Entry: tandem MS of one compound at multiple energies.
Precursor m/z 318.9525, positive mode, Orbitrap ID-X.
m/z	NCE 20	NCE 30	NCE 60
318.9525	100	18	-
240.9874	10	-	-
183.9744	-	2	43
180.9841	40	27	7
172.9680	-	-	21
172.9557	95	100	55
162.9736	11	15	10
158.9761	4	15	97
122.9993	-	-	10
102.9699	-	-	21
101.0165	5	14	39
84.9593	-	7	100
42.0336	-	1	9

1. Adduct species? [M+H]+
2. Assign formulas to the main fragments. 172.9557 C7H3Cl2O+, 158.9761 C7H5Cl2+, 101.0165 C3H5N2S+
3. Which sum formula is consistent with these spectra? C11H8Cl2N2OS2
4. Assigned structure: Cc1nnc(SCC(=O)c2ccc(Cl)c(Cl)c2)s1
